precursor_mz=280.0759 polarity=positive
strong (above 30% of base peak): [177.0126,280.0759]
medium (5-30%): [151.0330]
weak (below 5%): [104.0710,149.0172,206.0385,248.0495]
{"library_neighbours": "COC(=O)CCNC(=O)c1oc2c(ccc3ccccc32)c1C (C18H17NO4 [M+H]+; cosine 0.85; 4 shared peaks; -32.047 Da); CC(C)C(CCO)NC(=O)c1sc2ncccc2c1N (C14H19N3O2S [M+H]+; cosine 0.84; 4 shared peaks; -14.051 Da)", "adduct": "[M+H]+", "formula": "C12H13N3O3S", "precursor_ion": "C12H14N3O3S+", "smiles": "COC(=O)CCNC(=O)c1sc2ncccc2c1N", "name": "methyl 3-({3-aminothieno[2,3-b]pyridin-2-yl}formamido)propanoate", "instrument": "Bruker timsTOF Pro 2", "collision_energy": "20 eV", "ccs": "164.9"}
